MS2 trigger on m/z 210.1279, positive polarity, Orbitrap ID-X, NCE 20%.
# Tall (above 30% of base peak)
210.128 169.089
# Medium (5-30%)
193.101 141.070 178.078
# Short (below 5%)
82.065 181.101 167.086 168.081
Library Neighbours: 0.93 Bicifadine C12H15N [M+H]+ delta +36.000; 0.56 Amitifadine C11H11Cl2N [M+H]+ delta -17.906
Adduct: [M+H]+
Neutral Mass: 209.1204
Candidate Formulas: C15H15N (+0.8 ppm), C5H13F2N7 (+2.7 ppm), C7H19N3O2S (+3.9 ppm), C12H16FNO (-4.6 ppm)
Formula: C15H15N
Neutral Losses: H3N (ammonia) to 193.101
Groups: secondary amine, benzene ring, piperidine, pyrrolidine
Smiles: c1ccc2cc(C34CNCC3C4)ccc2c1
Name: Centanafadine
